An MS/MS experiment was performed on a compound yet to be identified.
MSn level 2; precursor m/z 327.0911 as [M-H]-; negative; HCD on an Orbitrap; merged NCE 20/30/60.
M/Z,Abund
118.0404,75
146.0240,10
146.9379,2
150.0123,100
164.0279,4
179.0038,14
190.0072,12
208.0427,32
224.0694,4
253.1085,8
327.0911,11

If [M-H]- is correct, the neutral compound is 327.0911 + 1.0073 = 328.0984 Da.
Mass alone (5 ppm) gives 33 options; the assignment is C16H16N4O2S, error -3.1 ppm, RDBE 11.
Can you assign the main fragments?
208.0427 C10H10NO2S-, loss of C6H5N3
190.0072 C8H4N3OS-, loss of C8H11NO
164.0279 C7H6N3S-, loss of C9H9NO2
150.0123 C6H4N3S-, loss of C10H11NO2
146.0240 C8H4NO2-, loss of C8H11N3S
118.0404 C6H4N3-, loss of C10H11NO2S
What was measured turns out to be CCOc1ccc(NC(=O)CSc2nnc3ccccn23)cc1, i.e. C16H16N4O2S.
